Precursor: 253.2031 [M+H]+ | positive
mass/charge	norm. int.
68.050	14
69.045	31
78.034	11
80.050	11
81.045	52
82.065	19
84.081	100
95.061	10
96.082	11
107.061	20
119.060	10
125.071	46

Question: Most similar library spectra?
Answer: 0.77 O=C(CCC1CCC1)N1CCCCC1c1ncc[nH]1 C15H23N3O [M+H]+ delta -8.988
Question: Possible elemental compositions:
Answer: C10H25FN4O2 (-1.3 ppm), C13H24N4O (+3.2 ppm)
Question: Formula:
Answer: C13H24N4O
Question: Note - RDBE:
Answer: 4
Question: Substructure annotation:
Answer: alcohol, secondary amine, tertiary amine, pyrazole
Question: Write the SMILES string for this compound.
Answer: CN(C)CC1(NCC(O)Cn2cccn2)CCC1
Question: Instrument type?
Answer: Bruker timsTOF Pro 2
Question: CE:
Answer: 60 eV
Question: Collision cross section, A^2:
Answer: 156.9
